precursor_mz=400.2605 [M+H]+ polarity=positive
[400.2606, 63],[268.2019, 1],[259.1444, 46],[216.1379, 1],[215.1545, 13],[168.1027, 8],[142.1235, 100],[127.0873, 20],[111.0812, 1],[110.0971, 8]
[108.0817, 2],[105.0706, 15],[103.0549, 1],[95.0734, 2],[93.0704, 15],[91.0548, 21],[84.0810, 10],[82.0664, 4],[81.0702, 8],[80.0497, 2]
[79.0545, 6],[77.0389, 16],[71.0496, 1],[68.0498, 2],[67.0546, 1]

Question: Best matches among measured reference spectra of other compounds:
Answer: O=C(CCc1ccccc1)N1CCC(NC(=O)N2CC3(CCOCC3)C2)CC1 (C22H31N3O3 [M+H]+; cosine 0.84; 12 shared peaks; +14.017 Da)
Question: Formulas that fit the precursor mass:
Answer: C23H33N3O3 (+2.6 ppm), C12H33N9O6 (-5.4 ppm), C16H38N3O6P (+8.5 ppm), C15H32F3N7O2 (-9.4 ppm); 45 CHNOPSFCl formulas within 10 ppm
Question: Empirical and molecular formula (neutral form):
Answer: C23H33N3O3
Question: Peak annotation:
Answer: 259.1444 C15H19N2O2+, 142.1235 C8H16NO+, 127.0873 C6H11N2O+, 91.0548 C7H7+, 77.0389 C6H5+
Question: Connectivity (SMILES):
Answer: COCC1(C2CC2)CN(C(=O)NC2CCN(C(=O)CCc3ccccc3)CC2)C1
Question: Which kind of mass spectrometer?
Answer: Bruker timsTOF Pro 2
Question: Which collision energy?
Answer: stepped 20/40/60 eV
Question: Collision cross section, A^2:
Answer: 193.4
